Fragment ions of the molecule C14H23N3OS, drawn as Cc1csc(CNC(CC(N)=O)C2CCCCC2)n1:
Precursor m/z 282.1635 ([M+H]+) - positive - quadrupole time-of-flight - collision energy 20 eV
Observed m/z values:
**Intense, above 30% of base peak** 223.1270
**Moderate, 5-30%** 112.0221 129.0487 183.1499 225.1231 282.1636
**Faint, below 5%** 100.0217 124.1124 154.1232 166.1231
Ion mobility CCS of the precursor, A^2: 167.3
